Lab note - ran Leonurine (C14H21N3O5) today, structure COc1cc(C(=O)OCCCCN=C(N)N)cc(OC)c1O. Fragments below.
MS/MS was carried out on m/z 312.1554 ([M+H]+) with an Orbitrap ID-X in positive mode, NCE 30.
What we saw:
- tall [over 30%]: 114.1027 / 181.0498
- medium [5 to 30%]: 72.0808 / 97.0761 / 132.1132 / 312.1557
